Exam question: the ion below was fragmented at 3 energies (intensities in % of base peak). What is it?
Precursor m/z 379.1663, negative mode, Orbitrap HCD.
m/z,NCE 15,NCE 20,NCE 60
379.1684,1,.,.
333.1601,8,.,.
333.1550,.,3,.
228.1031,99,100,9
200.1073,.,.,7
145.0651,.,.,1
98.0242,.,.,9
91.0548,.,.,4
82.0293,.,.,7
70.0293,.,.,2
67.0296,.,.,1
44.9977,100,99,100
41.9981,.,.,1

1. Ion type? [M+HCOO]-
2. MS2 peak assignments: 228.1031 C14H14NO2-
3. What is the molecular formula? C21H22N2O2
4. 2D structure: O=C(NCC1CC1c1ccccc1)C1CC(=O)N(c2ccccc2)C1
